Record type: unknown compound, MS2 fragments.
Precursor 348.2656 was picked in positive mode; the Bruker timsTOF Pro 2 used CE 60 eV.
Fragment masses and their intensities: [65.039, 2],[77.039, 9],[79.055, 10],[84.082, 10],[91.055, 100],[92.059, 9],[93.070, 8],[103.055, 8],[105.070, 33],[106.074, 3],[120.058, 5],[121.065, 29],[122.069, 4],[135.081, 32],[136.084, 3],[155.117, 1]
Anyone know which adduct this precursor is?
[M+H]+
What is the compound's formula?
C20H33N3O2
Write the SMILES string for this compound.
COc1ccccc1C(NC(=O)N1CCC(CN(C)C)C1)C(C)(C)C
Which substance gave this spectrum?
3-[(dimethylamino)methyl]-N-[1-(2-methoxyphenyl)-2,2-dimethylpropyl]pyrrolidine-1-carboxamide
